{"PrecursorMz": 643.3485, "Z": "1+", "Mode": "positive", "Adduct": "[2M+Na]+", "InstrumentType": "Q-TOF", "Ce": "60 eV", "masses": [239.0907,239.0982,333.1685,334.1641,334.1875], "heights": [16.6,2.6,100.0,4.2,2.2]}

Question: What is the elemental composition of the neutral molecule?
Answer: C18H22N4O
Question: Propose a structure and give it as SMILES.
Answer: O=C(CCc1nncn1-c1ccccc1)NC(C1CC1)C1CC1
